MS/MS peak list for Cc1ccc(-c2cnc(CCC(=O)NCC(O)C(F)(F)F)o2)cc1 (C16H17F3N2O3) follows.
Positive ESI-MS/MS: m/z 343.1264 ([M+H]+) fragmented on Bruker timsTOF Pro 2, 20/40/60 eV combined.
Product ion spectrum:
mz,norm. int.,annotation
91.055,109,C7H7+
115.055,169,
117.070,999,
119.050,78,
131.086,56,
172.077,761,
186.092,51,
214.087,913,
325.116,389,C16H16F3N2O2+
343.127,768,C16H18F3N2O3+
